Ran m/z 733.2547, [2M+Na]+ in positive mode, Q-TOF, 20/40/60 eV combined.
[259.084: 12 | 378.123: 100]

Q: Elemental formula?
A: C22H17N3O2
Q: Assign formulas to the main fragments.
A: 378.123 C22H17N3NaO2+
Q: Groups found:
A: amide, benzene ring
Q: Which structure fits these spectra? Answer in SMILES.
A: O=C(Nc1nonc1-c1ccccc1)C(c1ccccc1)c1ccccc1
